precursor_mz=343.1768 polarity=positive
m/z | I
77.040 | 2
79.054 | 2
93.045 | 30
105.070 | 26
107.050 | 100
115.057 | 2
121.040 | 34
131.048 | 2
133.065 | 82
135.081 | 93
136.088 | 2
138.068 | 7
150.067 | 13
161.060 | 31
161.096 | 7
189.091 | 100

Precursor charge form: [M+H]+
Which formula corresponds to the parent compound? C18H22N4O3
Which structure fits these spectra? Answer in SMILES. CCOc1ccc(CC(CNC(=O)c2cnc(C)cn2)C(N)=O)cc1
Instrument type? Bruker timsTOF Pro 2
CE: 40 eV
CCS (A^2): 186.4
